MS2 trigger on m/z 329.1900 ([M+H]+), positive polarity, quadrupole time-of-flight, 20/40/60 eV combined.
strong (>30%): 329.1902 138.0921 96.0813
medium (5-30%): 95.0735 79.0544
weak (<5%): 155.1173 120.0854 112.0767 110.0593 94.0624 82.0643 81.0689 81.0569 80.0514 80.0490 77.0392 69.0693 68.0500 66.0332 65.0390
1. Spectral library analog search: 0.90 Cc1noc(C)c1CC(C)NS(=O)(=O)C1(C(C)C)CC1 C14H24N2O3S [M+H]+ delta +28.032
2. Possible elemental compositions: C13H29FN2O4S (-1.5 ppm), C16H28N2O3S (+2.0 ppm), C15H31Cl2FN2 (-6.4 ppm); 34 CHNOPSFCl formulas within 10 ppm
3. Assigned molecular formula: C16H28N2O3S
4. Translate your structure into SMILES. C(C)(Cc1c(C)noc1C)NS(=O)(=O)CCC1CCCCC1
